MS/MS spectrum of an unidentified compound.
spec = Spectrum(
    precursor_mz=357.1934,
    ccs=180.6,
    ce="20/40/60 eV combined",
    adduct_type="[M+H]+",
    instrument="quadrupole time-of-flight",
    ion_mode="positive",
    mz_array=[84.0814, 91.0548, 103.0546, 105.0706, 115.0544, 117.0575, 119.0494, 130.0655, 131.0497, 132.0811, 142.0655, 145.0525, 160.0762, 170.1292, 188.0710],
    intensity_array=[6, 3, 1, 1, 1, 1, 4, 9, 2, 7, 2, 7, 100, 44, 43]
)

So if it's [M+H]+, the molecule itself is 357.1934 - 1.0073 = 356.1861 Da.
Even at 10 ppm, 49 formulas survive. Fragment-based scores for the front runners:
C12H24N10OS +1.7 ppm, 100%
C19H24N4O3 +3.6 ppm, 100%
C13H25N8O2P +6.5 ppm, 100%
C14H22F2N8O -6.6 ppm, 100%
Rather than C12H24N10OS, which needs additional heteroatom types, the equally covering C19H24N4O3 is selected (+3.6 ppm, RDBE 10).
Fragment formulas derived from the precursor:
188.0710 C11H10NO2+, loss of C8H15N3O
170.1292 C8H16N3O+, loss of C11H9NO2
160.0762 C10H10NO+, loss of C9H15N3O2
132.0811 C9H10N+, loss of C10H15N3O3
130.0655 C9H8N+, loss of C10H17N3O3
119.0494 C8H7O+, loss of C11H18N4O2
84.0814 C5H10N+, loss of C14H15N3O3; tetrahydropyridinium (piperidine type)
Cleaved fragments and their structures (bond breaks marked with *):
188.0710 *C(=O)CN1CCc2ccccc2C1=O
170.1292 *N1CCCC(N2CCNC2=O)C1
160.0762 *CN1CCc2ccccc2C1=O
119.0494 *Cc1ccccc1C(*)=O
The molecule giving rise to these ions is O=C(CN1CCc2ccccc2C1=O)N1CCCC(N2CCNC2=O)C1 (C19H24N4O3).
Alternative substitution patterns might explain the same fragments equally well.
